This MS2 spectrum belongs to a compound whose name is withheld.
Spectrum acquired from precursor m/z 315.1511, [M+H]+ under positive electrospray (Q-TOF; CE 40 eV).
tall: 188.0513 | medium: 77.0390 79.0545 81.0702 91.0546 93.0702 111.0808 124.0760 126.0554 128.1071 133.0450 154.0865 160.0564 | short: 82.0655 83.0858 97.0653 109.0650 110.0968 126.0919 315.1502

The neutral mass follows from [M+H]+ as 315.1511 - 1.0073 = 314.1438 Da.
Accurate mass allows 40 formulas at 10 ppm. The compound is C18H19FN2O2 (+2.4 ppm, 10 rings plus double bonds).
Going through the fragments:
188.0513 C11H7FNO+, loss of C7H13NO
160.0564 C10H7FN+, loss of C8H13NO2
126.0554 C6H8NO2+, loss of C12H12FN
93.0702 C7H9+, loss of C11H11FN2O2
81.0702 C6H9+, loss of C12H11FN2O2
Compound: 7-[4-(4-fluorophenyl)-1H-pyrrole-3-carbonyl]-2-oxa-7-azaspiro[4.4]nonane. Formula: C18H19FN2O2. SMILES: C1CC2(CCN(C(=O)c3c[nH]cc3-c3ccc(F)cc3)C2)CO1.
